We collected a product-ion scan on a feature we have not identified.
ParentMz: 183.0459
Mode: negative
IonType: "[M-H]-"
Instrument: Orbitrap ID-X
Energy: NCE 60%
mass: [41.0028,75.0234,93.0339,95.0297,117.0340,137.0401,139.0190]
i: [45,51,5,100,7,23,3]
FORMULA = C9H9FO3
SMILES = CC(O)(C(=O)O)c1cccc(F)c1
